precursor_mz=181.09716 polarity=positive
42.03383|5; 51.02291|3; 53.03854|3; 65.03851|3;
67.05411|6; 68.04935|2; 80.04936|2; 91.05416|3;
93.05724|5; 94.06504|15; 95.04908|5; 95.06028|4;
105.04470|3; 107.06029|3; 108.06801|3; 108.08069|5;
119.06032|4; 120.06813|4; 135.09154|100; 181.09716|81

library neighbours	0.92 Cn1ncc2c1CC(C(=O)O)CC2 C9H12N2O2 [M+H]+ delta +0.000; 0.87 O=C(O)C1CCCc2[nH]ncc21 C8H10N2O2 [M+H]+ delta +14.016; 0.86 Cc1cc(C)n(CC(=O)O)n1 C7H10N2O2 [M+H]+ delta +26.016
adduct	[M+H]+
formula	C9H12N2O2
precursor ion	C9H13N2O2+
fragments	135.09154 C8H11N2+; 108.08069 C7H10N+; 94.06504 C6H8N+; 93.05724 C6H7N+; 67.05411 C5H7+
neutral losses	CH2O2 (formic acid (or H2O + CO)) to 135.09154
smiles	Cn1cc2c(n1)CCCC2C(=O)O
instrument	Orbitrap ID-X, MSn scans merged into one pseudo-MS2
collision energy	NCE 20/30/40/45/60 merged
